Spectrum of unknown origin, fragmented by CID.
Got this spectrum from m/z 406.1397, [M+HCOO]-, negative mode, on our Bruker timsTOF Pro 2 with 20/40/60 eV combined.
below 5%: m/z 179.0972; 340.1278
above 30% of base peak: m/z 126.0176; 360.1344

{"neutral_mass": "361.1413", "fragments": "360.1344 C16H18F4N3O2-, 126.0176 C3H3F3NO-", "neutral_losses": "CH2O2 (formic acid from the adduct) to 360.1344", "formula": "C16H19F4N3O2", "groups": "amide, aniline nitrogen, benzene ring, piperazine, trifluoromethyl, aryl fluoride", "smiles": "O=C(CC(F)(F)F)NCCC(=O)N1CCN(c2ccc(F)cc2)CC1"}
